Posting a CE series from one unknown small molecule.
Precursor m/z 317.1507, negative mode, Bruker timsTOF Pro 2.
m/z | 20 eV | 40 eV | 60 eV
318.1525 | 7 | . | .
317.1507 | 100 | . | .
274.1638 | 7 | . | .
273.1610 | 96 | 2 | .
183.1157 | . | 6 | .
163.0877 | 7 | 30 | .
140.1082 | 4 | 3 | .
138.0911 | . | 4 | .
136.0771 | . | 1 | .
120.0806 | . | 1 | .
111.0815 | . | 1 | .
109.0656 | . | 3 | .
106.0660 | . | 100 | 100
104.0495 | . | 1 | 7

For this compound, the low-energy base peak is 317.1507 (C17H21N2O4-) and the high-energy base peak is 106.0660 (C7H8N-).
Ion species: [M-H]-. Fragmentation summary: 273.1610 C16H21N2O2-, 163.0877 C9H11N2O-, 106.0660 C7H8N-. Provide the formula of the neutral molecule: C17H22N2O4. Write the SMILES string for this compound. Cc1ccc(NC(=O)CN2CCCCCCC2=O)cc1C(=O)O. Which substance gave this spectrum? 2-methyl-5-[2-(2-oxoazocan-1-yl)acetamido]benzoic acid.
